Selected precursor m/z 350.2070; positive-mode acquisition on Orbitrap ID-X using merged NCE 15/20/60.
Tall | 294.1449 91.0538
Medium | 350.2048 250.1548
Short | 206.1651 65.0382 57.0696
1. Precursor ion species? [M+H]+
2. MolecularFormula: C18H27N3O4
3. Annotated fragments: 294.1449 C14H20N3O4+, 250.1548 C13H20N3O2+, 91.0538 C7H7+
4. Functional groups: primary amine; carbamate; benzene ring; piperidine
5. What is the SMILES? CC(C)(C)OC(=O)N1CCC(NC(=O)OCc2ccccc2)C(N)C1
